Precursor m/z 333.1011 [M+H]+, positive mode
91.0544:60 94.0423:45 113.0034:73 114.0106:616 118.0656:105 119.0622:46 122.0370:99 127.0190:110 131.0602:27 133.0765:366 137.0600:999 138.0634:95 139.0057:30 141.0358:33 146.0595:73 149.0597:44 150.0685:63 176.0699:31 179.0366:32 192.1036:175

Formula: C17H17ClN2O3
Diagnostic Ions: 91.0544 = benzyl/tropylium
Smiles: COc1cc(CN(C(=O)c2ccncc2Cl)C2CC2)ccc1O
Instrument: Bruker timsTOF Pro 2
Collision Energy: 40 eV
Ccs: 174.5
